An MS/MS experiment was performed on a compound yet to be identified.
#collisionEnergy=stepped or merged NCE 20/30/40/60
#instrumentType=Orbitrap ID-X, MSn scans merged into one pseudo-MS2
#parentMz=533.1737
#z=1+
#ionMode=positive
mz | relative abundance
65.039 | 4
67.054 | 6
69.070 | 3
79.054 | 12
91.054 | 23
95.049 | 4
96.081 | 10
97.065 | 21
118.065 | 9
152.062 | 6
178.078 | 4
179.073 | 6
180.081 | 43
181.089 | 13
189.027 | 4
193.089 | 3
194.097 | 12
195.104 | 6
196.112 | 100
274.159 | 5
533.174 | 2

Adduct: [M+H]+. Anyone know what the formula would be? C27H27F3N2O4S. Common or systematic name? SMAP-2. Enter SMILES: O=S(=O)(NC1CCCC(N2c3ccccc3CCc3ccccc32)C1O)c1ccc(OC(F)(F)F)cc1.
